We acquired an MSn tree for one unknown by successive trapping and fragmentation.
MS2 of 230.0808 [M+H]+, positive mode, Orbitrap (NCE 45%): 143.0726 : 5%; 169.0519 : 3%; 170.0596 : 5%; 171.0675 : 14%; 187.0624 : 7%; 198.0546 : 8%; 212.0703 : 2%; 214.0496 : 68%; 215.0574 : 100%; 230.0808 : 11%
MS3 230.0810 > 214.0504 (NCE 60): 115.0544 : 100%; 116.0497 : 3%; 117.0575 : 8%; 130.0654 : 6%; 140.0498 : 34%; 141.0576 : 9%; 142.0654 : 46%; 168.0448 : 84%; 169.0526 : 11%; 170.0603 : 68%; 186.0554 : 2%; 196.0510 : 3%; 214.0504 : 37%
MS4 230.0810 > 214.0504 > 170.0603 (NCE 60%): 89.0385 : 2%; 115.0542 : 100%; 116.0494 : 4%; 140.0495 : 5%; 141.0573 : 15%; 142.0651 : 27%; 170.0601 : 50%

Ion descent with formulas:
C13H12NO3+ -(CH4)-> C12H8NO3+ -(CO2)-> C11H8NO+
Formula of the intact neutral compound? C13H11NO3
Elucidated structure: COc1ccc(C(=O)O)cc1-c1ccccn1
